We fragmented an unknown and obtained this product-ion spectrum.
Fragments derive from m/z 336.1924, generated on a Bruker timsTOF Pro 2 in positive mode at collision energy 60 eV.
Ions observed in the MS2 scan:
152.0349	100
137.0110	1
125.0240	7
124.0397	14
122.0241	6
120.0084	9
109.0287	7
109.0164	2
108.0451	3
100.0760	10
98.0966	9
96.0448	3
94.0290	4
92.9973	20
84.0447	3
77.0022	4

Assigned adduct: [M+H]+. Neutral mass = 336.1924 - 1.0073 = 335.1851 Da.
Even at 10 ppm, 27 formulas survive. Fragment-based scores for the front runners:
C17H25N3O4 +1.8 ppm, 100%
C12H26ClN7O2 +4.4 ppm, 66%
C13H21N9O2 +9.9 ppm, 46%
On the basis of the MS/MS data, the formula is C17H25N3O4 (+1.8 ppm; 7 rings and double bonds).
Main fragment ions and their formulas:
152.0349 C7H6NO3+, loss of C10H20N2O
124.0397 C6H6NO2+, loss of C11H20N2O2
120.0084 C6H2NO2+, loss of C11H24N2O2
109.0287 C6H5O2+, loss of C11H21N3O2
100.0760 C5H10NO+, loss of C12H16N2O3; methylene-morpholinium
98.0966 C6H12N+, loss of C11H14N2O4
92.9973 C5HO2+, loss of C12H25N3O2
Final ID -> COc1cc(=O)[nH]cc1C(=O)N1CCCC(CN2CCOCC2)C1 | C17H25N3O4
Any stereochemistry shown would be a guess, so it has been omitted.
